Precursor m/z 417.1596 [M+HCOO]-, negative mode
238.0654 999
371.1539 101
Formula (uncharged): C19H24N4O2S
Which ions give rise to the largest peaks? 371.1539 C19H23N4O2S-; 238.0654 C10H12N3O2S-
functional_groups: amide, urea, benzene ring, thiazole
Propose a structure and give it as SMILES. Cc1nc(C)c(C(C)NC(=O)NCC(=O)N2CCCc3ccccc32)s1
Record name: 3-[1-(2,4-dimethyl-1,3-thiazol-5-yl)ethyl]-1-[2-oxo-2-(1,2,3,4-tetrahydroquinolin-1-yl)ethyl]urea
MS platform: Bruker timsTOF Pro 2
Collision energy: 20 eV
CCS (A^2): 194.8
